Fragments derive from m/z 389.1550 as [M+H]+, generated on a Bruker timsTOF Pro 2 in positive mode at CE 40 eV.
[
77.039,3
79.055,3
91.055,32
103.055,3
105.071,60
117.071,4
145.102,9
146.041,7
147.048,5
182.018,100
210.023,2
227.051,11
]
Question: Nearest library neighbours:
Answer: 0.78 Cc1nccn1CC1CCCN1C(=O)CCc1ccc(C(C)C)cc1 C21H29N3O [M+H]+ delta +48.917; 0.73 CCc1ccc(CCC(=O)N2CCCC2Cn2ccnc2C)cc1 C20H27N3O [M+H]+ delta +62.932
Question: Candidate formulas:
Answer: C20H22ClFN4O (+2.9 ppm), C11H26FN6O4PS (+5.0 ppm), C15H25ClN6O2S (+7.5 ppm); 124 CHNOPSFCl formulas within 10 ppm
Question: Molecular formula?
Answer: C20H22ClFN4O
Question: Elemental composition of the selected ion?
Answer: C20H23ClFN4O+
Question: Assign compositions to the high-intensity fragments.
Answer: 227.051 C9H9ClFN4+; 145.102 C11H13+; 103.055 C8H7+
Question: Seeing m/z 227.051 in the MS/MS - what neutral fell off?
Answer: C11H14O
Question: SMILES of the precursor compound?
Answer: CC(C)(CO)C(NCc1cn(-c2ccc(F)c(Cl)c2)nn1)c1ccccc1
